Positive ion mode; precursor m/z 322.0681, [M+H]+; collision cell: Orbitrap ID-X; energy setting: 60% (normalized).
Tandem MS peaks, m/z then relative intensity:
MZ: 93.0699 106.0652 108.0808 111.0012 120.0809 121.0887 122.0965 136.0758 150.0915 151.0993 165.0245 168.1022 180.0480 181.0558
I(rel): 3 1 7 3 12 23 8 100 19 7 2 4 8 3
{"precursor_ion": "C14H16N3O2S2+", "fragments": "150.0915 C9H12NO+; 136.0758 C8H10NO+; 122.0965 C8H12N+; 121.0887 C8H11N+; 120.0809 C8H10N+", "formula": "C14H15N3O2S2", "smiles": "COc1c(C)cnc(C[S+]([O-])c2nc3sccc3[nH]2)c1C"}
